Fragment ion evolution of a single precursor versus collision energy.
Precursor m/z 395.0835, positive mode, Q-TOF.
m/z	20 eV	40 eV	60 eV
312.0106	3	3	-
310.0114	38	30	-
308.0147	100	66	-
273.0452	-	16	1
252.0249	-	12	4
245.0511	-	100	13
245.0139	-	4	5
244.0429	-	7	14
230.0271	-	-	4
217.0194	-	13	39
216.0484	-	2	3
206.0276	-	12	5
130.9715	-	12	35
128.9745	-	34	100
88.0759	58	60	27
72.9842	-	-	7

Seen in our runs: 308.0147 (C14H11ClNO3S+) tops the low-energy scan, 128.9745 (C5H2ClO2+) tops the high-energy scan.
Q: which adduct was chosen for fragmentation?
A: [M+H]+
Q: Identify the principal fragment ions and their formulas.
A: 308.0147 C14H11ClNO3S+; 252.0249 C12H11ClNOS+; 244.0429 C13H10NO2S+; 206.0276 C10H8NO2S+; 128.9745 C5H2ClO2+; 88.0759 C4H10NO+
Q: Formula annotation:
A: C18H19ClN2O4S
Q: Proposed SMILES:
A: C1CCc2c(sc(NC(=O)c3ccc(Cl)o3)c2C(=O)N2CCOCC2)C1
